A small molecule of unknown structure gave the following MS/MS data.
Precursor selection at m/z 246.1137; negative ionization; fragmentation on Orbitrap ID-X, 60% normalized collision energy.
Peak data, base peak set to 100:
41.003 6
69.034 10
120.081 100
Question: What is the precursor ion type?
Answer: [M-H]-
Question: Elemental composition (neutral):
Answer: C14H17NO3
Question: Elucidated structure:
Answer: Cc1ccc(N2CC(C(=O)O)CCC2=O)cc1C
